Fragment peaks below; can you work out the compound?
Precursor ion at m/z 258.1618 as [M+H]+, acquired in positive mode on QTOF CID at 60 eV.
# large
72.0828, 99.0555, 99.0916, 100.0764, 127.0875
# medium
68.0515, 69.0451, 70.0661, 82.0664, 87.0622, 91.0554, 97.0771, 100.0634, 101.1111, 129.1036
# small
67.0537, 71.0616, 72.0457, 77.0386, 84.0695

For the [M+H]+ case the neutral comes to 258.1618 - 1.0073 = 257.1545 Da.
Candidate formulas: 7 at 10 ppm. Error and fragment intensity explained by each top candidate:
C13H24NO2P +0.2 ppm, 22%
C12H20FN3O2 +2.2 ppm, 86%
C12H23N3OS -6.5 ppm, 85%
C15H19N3O +6.7 ppm, 85%
m/z 87.0622 fits C5H8F+ from C12H20FN3O2 but has no sub-formula in C15H19N3O.
Top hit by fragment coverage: C12H20FN3O2 [+2.2 ppm, RDBE 4]
Key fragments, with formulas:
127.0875 C6H11N2O+, loss of C6H10FNO
100.0764 C5H10NO+, loss of C7H11FN2O
100.0634 C4H8N2O+, loss of C8H13FNO
99.0916 C5H11N2+, loss of C7H10FNO2
99.0555 C4H7N2O+, loss of C8H14FNO
82.0664 C5H8N+, loss of C7H13FN2O2
72.0828 C4H10N+, loss of C8H11FN2O2
Match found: C12H20FN3O2 / CCN1CCN(C(=O)NC2CC(C)(F)C2)CC1=O
